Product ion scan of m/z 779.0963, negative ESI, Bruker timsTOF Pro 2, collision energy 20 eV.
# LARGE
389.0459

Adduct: [2M-H]-
Formula: C17H14N2O7S
Precursor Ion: C34H27N4O14S2-
